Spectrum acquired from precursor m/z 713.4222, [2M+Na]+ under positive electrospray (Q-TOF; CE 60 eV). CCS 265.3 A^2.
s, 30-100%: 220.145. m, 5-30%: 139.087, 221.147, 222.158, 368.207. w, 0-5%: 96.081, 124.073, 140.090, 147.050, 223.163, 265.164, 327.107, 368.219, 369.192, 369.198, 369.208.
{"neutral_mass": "345.2165", "formula": "C18H27N5O2", "smiles": "CC(C)(C)c1nc(CN2CCCCC2c2nnc(C3CCC3)o2)no1"}
